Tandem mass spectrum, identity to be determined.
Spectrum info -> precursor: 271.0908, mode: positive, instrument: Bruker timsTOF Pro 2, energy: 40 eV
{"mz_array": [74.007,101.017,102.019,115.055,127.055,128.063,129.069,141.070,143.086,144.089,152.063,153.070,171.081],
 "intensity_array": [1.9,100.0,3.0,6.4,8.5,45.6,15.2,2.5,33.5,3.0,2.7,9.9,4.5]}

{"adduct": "[M+H]+", "formula": "C15H14N2OS", "smiles": "O=C(Nc1nccs1)C1CC12CCc1ccccc12", "name": "N-(1,3-thiazol-2-yl)-2',3'-dihydrospiro[cyclopropane-1,1'-indene]-3-carboxamide"}
